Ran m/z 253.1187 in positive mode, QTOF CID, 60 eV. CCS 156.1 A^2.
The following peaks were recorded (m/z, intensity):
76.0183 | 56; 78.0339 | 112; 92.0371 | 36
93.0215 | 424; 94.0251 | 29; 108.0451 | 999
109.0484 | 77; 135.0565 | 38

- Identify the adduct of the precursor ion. [M+H]+
- Identify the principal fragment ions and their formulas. 135.0565 C7H7N2O+, 108.0451 C6H6NO+, 93.0215 C5H3NO+, 92.0371 C5H4N2+, 78.0339 C5H4N+, 76.0183 C5H2N+
- Write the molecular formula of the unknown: C12H16N2O4
- Double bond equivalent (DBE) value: 6
- Anyone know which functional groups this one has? carboxylic acid; amide; methoxy; pyridine
- Give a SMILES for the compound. c1(C(=O)NC(C)C(C)C(=O)O)cc(OC)ccn1
- Name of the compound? 3-[(4-methoxypyridin-2-yl)formamido]-2-methylbutanoic acid
